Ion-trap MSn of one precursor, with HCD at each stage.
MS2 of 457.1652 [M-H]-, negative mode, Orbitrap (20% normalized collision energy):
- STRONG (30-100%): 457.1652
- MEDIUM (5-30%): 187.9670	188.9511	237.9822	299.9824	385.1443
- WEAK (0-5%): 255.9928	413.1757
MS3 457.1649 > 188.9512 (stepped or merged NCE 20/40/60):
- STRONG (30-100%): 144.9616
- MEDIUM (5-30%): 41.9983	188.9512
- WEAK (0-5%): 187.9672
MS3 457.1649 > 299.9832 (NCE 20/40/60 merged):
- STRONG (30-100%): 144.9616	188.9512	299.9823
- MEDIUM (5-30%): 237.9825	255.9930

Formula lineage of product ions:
C22H31Cl2N2O4- -(C10H23N)-> C12H8Cl2NO4-
1. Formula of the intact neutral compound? C22H32Cl2N2O4
2. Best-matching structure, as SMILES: CCCCCN(CCCCC)C(=O)C(CCC(=O)O)NC(=O)c1ccc(Cl)c(Cl)c1
3. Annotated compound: Lorglumide
